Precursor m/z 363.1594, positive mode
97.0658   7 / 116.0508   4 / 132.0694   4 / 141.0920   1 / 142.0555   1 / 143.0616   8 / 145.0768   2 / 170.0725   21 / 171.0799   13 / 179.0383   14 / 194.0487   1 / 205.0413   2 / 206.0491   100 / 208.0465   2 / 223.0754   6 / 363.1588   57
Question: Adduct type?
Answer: [M+H]+
Question: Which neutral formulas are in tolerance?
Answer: C18H23ClN4O2 (+3.2 ppm), C11H20ClFN10O (+7.5 ppm), C13H25F3N2O4S (+9.4 ppm); 86 CHNOPSFCl formulas within 10 ppm
Question: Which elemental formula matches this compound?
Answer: C18H23ClN4O2
Question: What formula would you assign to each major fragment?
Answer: 206.0491 C10H9ClN3+, 97.0658 C6H9O+
Question: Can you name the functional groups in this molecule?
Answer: amide, pyridine, pyrazole, aryl chloride
Question: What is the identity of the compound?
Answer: N-{[2-(4-chloro-1H-pyrazol-1-yl)-6-methylpyridin-3-yl]methyl}-3-(oxan-3-yl)propanamide
Question: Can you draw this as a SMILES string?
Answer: Cc1ccc(CNC(=O)CCC2CCCOC2)c(-n2cc(Cl)cn2)n1
Question: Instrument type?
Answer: Bruker timsTOF Pro 2
Question: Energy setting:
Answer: 20/40/60 eV combined
Question: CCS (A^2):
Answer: 186.8
